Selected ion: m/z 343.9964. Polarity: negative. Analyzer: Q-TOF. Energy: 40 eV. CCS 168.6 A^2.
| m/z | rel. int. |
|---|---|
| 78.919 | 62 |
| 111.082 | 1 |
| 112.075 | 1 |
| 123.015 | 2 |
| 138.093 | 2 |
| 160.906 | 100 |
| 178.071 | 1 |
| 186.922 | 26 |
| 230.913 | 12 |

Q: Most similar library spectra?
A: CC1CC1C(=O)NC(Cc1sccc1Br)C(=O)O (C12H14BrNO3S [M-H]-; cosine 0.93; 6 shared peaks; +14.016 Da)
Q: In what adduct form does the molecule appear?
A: [M-H]-
Q: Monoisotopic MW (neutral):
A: 345.0034
Q: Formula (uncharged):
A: C13H16BrNO3S
Q: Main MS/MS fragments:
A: 230.913 C7H4BrO2S-; 186.922 C6H4BrS-; 160.906 C4H2BrS-; 78.919 Br-
Q: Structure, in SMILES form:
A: CCC1(C(=O)NC(Cc2sccc2Br)C(=O)O)CC1
